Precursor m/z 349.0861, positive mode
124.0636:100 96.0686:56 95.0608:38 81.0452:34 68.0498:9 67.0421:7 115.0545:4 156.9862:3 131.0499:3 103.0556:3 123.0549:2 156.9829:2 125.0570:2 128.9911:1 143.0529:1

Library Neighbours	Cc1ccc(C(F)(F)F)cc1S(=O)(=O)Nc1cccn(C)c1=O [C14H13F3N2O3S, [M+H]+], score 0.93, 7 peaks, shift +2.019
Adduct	[M+H]+
Formula	C16H16N2O5S
Fragments	124.0636 C6H8N2O+; 115.0545 C9H7+; 96.0686 C5H8N2+; 95.0608 C5H7N2+; 81.0452 C4H5N2+; 68.0498 C4H6N+; 67.0421 C4H5N+
Smiles	c1(C(=O)O)cc2c(c(S(=O)(=O)Nc3cccn(C)c3=O)c1)CCC2
Instrument	Bruker timsTOF Pro 2
Collision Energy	60 eV
Ccs	172.4
